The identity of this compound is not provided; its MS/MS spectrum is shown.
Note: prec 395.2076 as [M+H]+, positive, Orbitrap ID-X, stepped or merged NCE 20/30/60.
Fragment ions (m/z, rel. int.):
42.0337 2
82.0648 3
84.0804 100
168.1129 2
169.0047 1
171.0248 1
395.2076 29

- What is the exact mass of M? 394.2005
- Determine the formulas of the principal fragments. 84.0804 C5H10N+
- From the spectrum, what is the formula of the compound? C22H26N4O3
- Structure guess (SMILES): CN1CCCC1C(=O)N1CCN(C(=O)c2ccc(Oc3ccccc3)cn2)CC1
